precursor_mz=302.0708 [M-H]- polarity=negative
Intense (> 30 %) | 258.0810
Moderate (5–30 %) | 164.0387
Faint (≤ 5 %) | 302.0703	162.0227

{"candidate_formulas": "C10H11F2N5O4 (+0.5 ppm), C12H17NO6S (+1.4 ppm), C9H18FNO7S (-2.4 ppm), C13H10FN5O3 (+4.3 ppm), C8H11ClFN9O (+7.1 ppm); 51 CHNOPSFCl formulas within 10 ppm", "formula": "C12H17NO6S", "precursor_ion": "C12H16NO6S-", "groups": "carboxylic acid, sulfonamide, morpholine, furan", "smiles": "C(C(=O)O)C1COCCN1S(=O)(=O)c1cc(C)oc1C", "instrument": "Bruker timsTOF Pro 2", "collision_energy": "20 eV", "ccs": "165.8"}
